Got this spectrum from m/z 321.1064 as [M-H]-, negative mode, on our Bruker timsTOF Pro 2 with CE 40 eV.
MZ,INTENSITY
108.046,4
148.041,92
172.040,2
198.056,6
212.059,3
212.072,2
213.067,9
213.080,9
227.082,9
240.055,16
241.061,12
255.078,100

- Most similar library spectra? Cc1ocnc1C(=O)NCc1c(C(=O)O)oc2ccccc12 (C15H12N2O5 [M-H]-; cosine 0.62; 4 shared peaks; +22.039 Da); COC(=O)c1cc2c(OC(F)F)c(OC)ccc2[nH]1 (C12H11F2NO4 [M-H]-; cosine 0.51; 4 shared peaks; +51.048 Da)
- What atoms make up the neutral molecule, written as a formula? C16H16F2N2O3
- In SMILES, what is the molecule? Cc1ccc(NC(=O)c2ccc(=O)n(C)c2)cc1OCC(F)F
